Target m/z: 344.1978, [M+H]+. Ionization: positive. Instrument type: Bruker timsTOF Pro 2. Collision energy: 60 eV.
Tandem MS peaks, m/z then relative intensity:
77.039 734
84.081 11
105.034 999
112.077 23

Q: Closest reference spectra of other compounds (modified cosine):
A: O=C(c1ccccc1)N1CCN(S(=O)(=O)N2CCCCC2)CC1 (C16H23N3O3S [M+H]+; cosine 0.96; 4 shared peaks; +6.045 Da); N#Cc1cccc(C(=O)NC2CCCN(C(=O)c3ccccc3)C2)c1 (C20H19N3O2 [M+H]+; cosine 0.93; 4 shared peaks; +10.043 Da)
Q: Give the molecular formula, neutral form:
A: C19H25N3O3
Q: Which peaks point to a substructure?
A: 105.034 = benzoyl, 77.039 = phenyl
Q: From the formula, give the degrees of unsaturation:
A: 9
Q: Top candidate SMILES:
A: CN1CC(NC(=O)C2CCCN(C(=O)c3ccccc3)C2)CCC1=O
